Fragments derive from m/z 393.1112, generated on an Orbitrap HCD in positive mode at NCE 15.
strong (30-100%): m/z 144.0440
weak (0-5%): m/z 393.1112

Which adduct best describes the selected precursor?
[M+H]+
Candidate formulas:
C21H17ClN4O2 (-0.2 ppm), C26H16O4 (-2.4 ppm), C20H22Cl2N2O2 (-4.9 ppm), C16H25O7PS (-4.9 ppm); 93 CHNOPSFCl formulas within 5 ppm
Composition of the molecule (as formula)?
C21H17ClN4O2
What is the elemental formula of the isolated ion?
C21H18ClN4O2+
Which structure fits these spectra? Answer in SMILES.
O=C(c1cccc2[nH]ccc12)N1CCCC1c1nc(-c2cccc(Cl)c2)no1
Which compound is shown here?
4-{2-[3-(3-CHLOROPHENYL)-1,2,4-OXADIAZOL-5-YL]PYRROLIDINE-1-CARBONYL}-1H-INDOLE
